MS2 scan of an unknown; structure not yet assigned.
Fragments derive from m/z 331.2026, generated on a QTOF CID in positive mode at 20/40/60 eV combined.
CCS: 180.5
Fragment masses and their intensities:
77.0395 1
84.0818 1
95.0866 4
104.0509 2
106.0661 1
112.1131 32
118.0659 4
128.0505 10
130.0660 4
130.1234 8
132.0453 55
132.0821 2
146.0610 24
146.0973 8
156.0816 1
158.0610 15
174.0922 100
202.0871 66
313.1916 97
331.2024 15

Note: [M+H]+ assumed; M = 331.2026 - 1.0073 = 330.1953 Da.
Accurate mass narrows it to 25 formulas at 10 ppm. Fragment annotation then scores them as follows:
C10H28FN6O3P +2.6 ppm, 58%
C19H26N2O3 +3.0 ppm, 100%
C9H24F2N8O3 +4.2 ppm, 76%
C14H27ClN6O +5.6 ppm, 48%
Note: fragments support C19H26N2O3 best. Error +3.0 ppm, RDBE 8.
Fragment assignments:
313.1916 C19H25N2O2+, loss of water (H2O)
202.0871 C12H12NO2+, loss of C7H15NO
174.0922 C11H12NO+, loss of C8H15NO2
158.0610 C10H8NO+, loss of C9H19NO2
146.0610 C9H8NO+, loss of C10H19NO2
132.0453 C8H6NO+, loss of C11H21NO2
112.1131 C7H14N+, loss of C12H13NO3
Annotated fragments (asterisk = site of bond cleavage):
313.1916 *C(C)(C)C1CCCN1C(=O)CCC1Cc2ccccc2NC1=O
202.0871 *C(=O)CCC1Cc2ccccc2NC1=O
174.0922 *CCC1Cc2ccccc2NC1=O
158.0610 *CC1Cc2ccccc2NC1=O
In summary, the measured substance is c12ccccc1CC(CCC(=O)N1CCCC1C(C)(C)O)C(=O)N2, of composition C19H26N2O3.
